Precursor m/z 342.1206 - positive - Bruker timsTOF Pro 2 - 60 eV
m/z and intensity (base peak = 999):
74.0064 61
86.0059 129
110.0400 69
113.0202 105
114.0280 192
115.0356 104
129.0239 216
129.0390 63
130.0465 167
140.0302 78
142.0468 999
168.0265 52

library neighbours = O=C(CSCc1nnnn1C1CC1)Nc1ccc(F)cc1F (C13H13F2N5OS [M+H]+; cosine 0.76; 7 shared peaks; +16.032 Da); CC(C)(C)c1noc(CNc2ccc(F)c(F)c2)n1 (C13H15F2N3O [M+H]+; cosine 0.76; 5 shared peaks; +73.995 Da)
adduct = [M+H]+
formula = C14H17F2N5OS
fragments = 142.0468 C7H6F2N+, 130.0465 C6H6F2N+, 114.0280 C6H4F2+
groups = amide; thioether; benzene ring; aryl fluoride
smiles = CCCCn1nnnc1CSCC(=O)Nc1ccc(F)c(F)c1
name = 2-{[(1-butyl-1H-1,2,3,4-tetrazol-5-yl)methyl]sulfanyl}-N-(3,4-difluorophenyl)acetamide
